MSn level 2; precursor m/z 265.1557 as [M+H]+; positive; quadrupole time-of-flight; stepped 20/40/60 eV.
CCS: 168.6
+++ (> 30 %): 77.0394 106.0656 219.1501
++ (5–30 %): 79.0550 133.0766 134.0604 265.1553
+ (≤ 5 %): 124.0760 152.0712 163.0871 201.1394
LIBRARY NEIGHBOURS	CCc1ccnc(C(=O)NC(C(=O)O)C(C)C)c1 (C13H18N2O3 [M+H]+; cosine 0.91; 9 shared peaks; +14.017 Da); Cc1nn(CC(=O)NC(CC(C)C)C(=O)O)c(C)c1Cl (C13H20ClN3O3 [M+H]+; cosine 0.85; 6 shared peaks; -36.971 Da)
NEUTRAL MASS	264.1474
FORMULA	C14H20N2O3
SMILES	Cc1cc(C)nc(C(=O)NC(CC(C)C)C(=O)O)c1
